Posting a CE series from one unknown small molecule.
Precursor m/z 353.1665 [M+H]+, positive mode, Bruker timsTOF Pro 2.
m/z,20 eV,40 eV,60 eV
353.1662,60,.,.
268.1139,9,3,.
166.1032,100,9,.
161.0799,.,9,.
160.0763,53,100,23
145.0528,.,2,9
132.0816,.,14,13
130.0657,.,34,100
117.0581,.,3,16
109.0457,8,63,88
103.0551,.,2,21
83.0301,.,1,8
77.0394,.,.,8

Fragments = 166.1032 C10H13FN+; 160.0763 C10H10NO+; 109.0457 C7H6F+
Formula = C21H21FN2O2
Smiles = COc1cccc2[nH]cc(CC(=O)N(Cc3ccccc3F)C3CC3)c12
Name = N-cyclopropyl-N-[(2-fluorophenyl)methyl]-2-(4-methoxy-1H-indol-3-yl)acetamide
